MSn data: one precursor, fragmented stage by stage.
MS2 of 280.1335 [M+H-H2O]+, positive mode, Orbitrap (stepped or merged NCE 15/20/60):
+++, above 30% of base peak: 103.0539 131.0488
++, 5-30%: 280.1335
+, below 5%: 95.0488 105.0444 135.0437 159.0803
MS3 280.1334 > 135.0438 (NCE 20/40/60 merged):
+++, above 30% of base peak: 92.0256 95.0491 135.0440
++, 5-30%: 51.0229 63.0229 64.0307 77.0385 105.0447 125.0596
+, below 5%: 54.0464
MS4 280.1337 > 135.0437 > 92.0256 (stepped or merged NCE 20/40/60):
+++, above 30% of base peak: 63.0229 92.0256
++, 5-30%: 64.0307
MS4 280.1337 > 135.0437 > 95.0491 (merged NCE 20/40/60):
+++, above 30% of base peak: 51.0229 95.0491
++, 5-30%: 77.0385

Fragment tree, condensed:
C18H18NO2+ -(C10H11N)-> C8H7O2+ -(C2H3O)-> C6H4O+
C18H18NO2+ -(C10H11N)-> C8H7O2+ -(C2O)-> C6H7O+
FORMULA: C18H19NO3
CLASS: Cinnamic acids and derivatives / Cinnamic acid amides
SMILES: COc1ccc(C(O)CNC(=O)C=Cc2ccccc2)cc1
NAME: (-)-aegeline
